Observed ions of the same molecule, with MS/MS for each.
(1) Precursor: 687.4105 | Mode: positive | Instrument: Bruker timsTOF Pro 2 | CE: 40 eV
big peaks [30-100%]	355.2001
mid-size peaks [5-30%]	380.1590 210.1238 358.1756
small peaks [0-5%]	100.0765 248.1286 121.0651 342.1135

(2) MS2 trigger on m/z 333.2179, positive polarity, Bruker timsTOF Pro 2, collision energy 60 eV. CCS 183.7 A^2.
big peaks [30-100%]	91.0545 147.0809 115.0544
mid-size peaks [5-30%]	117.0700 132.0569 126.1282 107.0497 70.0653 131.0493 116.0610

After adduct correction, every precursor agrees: 332.2106 from 687.4105 as [2M+Na]+; 332.2106 from 333.2179 as [M+H]+.
Q: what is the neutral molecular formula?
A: C19H28N2O3
Q: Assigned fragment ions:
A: from the [2M+Na]+ precursor, 355.2001 C19H28N2NaO3+
Q: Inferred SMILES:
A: COc1cccc2c1CCC2NC(=O)N1CC(C)(C)OC(C)(C)C1
Q: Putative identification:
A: N-(4-methoxy-2,3-dihydro-1H-inden-1-yl)-2,2,6,6-tetramethylmorpholine-4-carboxamide
